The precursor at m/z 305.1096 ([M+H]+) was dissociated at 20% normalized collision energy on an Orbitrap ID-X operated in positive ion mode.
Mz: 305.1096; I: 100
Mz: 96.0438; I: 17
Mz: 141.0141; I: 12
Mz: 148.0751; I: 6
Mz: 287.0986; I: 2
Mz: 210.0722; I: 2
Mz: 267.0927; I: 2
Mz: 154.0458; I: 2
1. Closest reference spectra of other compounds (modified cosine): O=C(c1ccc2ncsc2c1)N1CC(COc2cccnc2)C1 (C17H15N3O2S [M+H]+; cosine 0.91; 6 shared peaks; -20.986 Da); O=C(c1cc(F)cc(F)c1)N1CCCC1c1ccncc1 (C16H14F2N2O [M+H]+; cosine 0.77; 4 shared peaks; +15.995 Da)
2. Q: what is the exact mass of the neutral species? 304.1023
3. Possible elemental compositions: C16H14F2N2O2 (0.0 ppm), C9H14F2N8S (-2.3 ppm), C11H12N8O3 (-3.0 ppm), C9H21ClN2O7 (-4.6 ppm); 26 CHNOPSFCl formulas within 5 ppm
4. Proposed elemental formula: C16H14F2N2O2
5. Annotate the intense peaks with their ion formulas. 148.0751 C9H10NO+; 141.0141 C7H3F2O+; 96.0438 C5H6NO+
6. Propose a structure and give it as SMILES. O=C(c1c(F)cccc1F)N1CC(COc2cccnc2)C1
